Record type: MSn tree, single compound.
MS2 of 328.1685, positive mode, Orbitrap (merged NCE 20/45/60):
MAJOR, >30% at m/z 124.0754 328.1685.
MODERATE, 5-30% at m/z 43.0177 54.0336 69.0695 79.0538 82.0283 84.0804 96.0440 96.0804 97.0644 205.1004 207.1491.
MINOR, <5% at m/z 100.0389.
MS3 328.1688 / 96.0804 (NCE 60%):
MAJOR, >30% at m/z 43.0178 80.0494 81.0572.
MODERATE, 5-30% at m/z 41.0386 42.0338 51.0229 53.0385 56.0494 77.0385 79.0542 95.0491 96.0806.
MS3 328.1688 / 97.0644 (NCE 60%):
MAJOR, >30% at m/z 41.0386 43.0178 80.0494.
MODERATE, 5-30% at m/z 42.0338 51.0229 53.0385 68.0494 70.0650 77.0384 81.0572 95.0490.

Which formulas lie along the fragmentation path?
C15H26N3O3S+, minus C9H16N2O3S gives C6H10N+
1. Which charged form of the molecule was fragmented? [M+H]+
2. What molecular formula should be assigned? C15H25N3O3S
3. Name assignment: N-(1-{[5-(propan-2-yl)-1,3-oxazol-4-yl]methyl}piperidin-3-yl)cyclopropanesulfonamide
4. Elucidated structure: CC(C)c1ocnc1CN1CCCC(NS(=O)(=O)C2CC2)C1
